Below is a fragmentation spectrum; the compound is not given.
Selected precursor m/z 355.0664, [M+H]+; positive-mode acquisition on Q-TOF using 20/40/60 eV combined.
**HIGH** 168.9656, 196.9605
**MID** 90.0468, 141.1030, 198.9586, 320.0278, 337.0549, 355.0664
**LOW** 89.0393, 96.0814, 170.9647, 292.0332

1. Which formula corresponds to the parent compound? C15H19BrN2O3
2. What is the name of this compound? 2-[1-(3-bromo-2-methylbenzoyl)-3-hydroxypiperidin-3-yl]acetamide
3. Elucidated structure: Cc1c(Br)cccc1C(=O)N1CCCC(O)(CC(N)=O)C1
